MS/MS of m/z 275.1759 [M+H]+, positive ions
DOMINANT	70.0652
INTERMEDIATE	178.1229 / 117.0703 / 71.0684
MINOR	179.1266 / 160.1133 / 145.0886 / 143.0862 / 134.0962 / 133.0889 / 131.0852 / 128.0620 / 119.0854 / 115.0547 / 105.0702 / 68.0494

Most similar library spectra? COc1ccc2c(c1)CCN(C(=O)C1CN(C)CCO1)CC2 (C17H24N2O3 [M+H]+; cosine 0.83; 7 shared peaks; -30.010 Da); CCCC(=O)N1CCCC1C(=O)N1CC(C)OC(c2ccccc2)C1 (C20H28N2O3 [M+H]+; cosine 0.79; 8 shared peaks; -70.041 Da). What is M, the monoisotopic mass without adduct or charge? 274.1681. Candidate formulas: C16H22N2O2 (+1.8 ppm), C14H27O3P (-4.2 ppm), C9H19FN8O (+7.4 ppm); 8 CHNOPSFCl formulas within 10 ppm. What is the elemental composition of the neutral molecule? C16H22N2O2. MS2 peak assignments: 178.1229 C11H16NO+; 134.0962 C9H12N+; 133.0889 C9H11N+; 119.0854 C9H11+; 117.0703 C9H9+; 70.0652 C4H8N+. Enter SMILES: Cc1ccccc1C1CN(C(=O)C2CCCN2)CCO1. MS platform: Bruker timsTOF Pro 2. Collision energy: 40 eV. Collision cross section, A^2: 161.8.
